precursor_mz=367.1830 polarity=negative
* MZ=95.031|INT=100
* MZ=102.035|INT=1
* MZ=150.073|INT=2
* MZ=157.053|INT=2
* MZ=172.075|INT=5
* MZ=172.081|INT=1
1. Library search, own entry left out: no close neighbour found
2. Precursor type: [M-H]-
3. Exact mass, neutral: 368.1900
4. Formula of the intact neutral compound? C22H25FN2O2
5. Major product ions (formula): 172.075 C11H10NO-, 95.031 C6H4F-
6. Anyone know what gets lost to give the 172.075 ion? C11H14FNO
7. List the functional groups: amide, benzene ring, aryl fluoride
8. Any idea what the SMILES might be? CCN(C(=O)C(=O)NC(c1ccccc1)C1CC1)C(C)c1ccc(F)cc1
9. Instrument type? Bruker timsTOF Pro 2
10. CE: 40 eV
11. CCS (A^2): 190.2
